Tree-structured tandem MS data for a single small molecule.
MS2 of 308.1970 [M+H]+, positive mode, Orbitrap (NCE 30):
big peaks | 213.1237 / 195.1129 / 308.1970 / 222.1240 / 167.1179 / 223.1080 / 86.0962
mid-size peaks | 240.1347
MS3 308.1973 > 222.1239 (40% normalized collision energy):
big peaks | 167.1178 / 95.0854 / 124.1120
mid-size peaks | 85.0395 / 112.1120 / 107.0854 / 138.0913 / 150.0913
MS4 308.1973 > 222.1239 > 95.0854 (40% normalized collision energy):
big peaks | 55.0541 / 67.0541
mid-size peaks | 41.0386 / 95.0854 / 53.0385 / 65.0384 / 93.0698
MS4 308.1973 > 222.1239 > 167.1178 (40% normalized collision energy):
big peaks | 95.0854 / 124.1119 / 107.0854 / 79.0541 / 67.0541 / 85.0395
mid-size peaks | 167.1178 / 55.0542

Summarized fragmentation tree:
C16H26N3O3+ -(C5H10O)-> C11H16N3O2+ -(C4H5N3O2)-> C7H11+
C16H26N3O3+ -(C5H10O)-> C11H16N3O2+ -(C2HNO)-> C9H15N2O+
{"formula": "C16H25N3O3", "class": "Organic acids and derivatives > Carboxylic acids and derivatives > Amino acids, peptides, and analogues", "smiles": "CC1CCCCC12NC(=O)N(CC(=O)NC1CCCC1)C2=O"}
